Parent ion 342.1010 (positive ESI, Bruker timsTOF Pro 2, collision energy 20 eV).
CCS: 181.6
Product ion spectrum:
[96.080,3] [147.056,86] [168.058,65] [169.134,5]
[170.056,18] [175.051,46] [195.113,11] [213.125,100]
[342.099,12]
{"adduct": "[M+H]+", "formula": "C18H16ClN3O2", "smiles": "O=C(Cn1c(=O)[nH]c2ccccc21)N1CCc2ccc(Cl)cc2C1"}
